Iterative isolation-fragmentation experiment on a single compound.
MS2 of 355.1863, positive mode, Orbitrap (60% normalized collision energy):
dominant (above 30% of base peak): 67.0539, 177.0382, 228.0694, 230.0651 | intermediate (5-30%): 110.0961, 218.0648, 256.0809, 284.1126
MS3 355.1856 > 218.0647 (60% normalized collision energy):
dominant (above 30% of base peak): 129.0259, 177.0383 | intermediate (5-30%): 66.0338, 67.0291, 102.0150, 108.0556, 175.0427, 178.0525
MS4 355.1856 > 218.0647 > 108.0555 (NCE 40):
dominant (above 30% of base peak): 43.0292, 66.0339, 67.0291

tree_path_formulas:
C16H22F3N6+ -(C9H15N)-> C7H7F3N5+
1. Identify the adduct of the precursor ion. [M+H]+
2. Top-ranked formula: C16H21F3N6
3. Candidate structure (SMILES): Cc1cc(N2CCCC(N3CCCC3)C2)n2nc(C(F)(F)F)nc2n1
